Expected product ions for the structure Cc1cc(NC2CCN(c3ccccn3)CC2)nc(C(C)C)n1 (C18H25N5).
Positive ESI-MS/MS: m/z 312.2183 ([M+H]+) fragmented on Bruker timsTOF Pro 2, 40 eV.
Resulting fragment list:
107.061 | 100 C6H7N2+
161.108 | 33 C10H13N2+
133.076 | 20 C8H9N2+
152.119 | 18 C8H14N3+
164.119 | 6 C9H14N3+
159.093 | 4 C10H11N2+
78.034 | 4 C5H4N+
146.084 | 2 C9H10N2+
312.218 | 2 C18H26N5+
137.095 | 2 C7H11N3+
CCS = 183.6
